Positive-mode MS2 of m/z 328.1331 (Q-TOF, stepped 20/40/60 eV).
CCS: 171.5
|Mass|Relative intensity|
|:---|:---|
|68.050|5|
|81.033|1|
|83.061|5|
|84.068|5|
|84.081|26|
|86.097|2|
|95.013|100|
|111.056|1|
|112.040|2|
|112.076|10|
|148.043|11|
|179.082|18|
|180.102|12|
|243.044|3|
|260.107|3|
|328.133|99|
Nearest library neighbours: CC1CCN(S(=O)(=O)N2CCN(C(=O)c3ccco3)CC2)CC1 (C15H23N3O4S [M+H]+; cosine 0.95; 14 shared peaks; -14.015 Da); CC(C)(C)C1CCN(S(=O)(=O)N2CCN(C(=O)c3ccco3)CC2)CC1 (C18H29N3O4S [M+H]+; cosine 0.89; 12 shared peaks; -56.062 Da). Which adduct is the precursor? [M+H]+. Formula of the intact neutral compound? C14H21N3O4S. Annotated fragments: 179.082 C9H11N2O2+; 148.043 C5H10NO2S+; 112.076 C6H10NO+; 95.013 C5H3O2+; 84.081 C5H10N+; 84.068 C4H8N2+; 83.061 C4H7N2+; 68.050 C4H6N+. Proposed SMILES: O=C(c1ccco1)N1CCN(S(=O)(=O)N2CCCCC2)CC1. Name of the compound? 1-(furan-2-carbonyl)-4-(piperidine-1-sulfonyl)piperazine.
